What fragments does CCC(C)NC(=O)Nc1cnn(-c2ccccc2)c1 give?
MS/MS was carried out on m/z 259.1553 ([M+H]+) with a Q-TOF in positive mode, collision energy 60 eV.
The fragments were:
(77.038 100), (131.061 73), (116.050 53), (106.065 48), (104.050 45), (89.039 31), (117.057 28), (102.034 26)
CCS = 168.4
